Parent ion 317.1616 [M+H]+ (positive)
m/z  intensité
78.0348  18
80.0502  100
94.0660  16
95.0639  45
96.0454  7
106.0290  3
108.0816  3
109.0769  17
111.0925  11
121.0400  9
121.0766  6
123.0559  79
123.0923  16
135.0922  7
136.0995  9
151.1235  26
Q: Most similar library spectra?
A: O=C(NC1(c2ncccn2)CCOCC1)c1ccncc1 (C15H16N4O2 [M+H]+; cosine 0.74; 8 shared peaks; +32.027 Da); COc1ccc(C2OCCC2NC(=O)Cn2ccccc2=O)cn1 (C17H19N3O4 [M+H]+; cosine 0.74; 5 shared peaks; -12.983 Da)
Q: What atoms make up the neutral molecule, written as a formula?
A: C16H20N4O3
Q: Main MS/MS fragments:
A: 151.1235 C9H15N2+, 123.0923 C7H11N2+, 123.0559 C6H7N2O+, 111.0925 C6H11N2+, 109.0769 C6H9N2+, 94.0660 C6H8N+, 80.0502 C5H6N+, 78.0348 C5H4N+
Q: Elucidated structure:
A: c1(C(=O)NC(CC)c2c(C)nn(C)c2C)cc(C(=O)O)ccn1
Q: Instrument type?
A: Bruker timsTOF Pro 2
Q: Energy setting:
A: 60 eV
Q: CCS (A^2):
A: 183.2
